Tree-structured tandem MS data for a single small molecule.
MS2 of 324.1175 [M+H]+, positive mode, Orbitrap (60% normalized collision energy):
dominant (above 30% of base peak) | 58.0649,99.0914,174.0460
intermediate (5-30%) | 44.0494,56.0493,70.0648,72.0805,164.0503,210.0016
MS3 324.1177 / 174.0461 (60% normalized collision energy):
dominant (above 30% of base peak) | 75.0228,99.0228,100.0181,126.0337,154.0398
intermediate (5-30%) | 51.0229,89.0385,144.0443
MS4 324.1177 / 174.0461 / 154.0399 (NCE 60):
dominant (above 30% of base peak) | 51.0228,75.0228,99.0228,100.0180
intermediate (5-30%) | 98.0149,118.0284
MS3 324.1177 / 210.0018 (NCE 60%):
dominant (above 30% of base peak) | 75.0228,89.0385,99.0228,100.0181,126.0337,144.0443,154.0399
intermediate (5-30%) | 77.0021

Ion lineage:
C15H19FN3O2S+, minus C6H14N2 gives C9H5FNO2S+
Question: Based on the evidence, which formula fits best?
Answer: C15H18FN3O2S
Question: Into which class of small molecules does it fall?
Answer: Isoquinolines and derivatives
Question: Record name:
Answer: Ripasudil
Question: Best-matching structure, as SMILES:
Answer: c1(F)cncc2cccc(S(=O)(=O)N3CCCNCC3C)c12
